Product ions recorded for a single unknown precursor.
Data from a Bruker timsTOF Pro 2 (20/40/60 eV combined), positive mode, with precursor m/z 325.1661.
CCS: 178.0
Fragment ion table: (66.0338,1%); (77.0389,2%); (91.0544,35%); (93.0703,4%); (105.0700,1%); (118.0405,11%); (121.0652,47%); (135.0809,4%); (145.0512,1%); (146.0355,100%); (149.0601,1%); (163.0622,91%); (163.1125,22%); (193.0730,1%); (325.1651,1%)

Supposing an [M+H]+ ion, M works out to 325.1661 - 1.0073 = 324.1588 Da.
Elemental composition C18H20N4O2 (+0.6 ppm, RDBE 11), picked from 33 formulas within 10 ppm.
With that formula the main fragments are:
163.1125 C11H15O+, loss of C7H6N4O
163.0622 C7H7N4O+, loss of C11H14O
146.0355 C7H4N3O+, loss of C11H17NO
121.0652 C8H9O+, loss of C10H12N4O
118.0405 C6H4N3+, loss of C12H17NO2
93.0703 C7H9+, loss of C11H12N4O2
91.0544 C7H7+, loss of C11H14N4O2; benzyl/tropylium
Fragments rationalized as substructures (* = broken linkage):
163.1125 *C(C)(C)Cc1ccccc1OC
163.0622 *NC(=O)c1cn2cccnc2n1
146.0355 *C(=O)c1cn2cccnc2n1
121.0652 *Cc1ccccc1OC
Structure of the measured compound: N-[1-(2-methoxyphenyl)-2-methylpropan-2-yl]imidazo[1,2-a]pyrimidine-2-carboxamide, C18H20N4O2, COc1ccccc1CC(C)(C)NC(=O)c1cn2cccnc2n1.
